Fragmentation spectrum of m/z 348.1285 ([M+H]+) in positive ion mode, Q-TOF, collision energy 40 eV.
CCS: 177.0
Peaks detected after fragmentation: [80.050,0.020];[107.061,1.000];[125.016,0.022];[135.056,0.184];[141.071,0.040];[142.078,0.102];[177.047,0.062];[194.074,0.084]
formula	C18H19ClFN3O
smiles	CC(C(=O)N1CCC(F)(c2ccccc2Cl)CC1)c1ncccn1
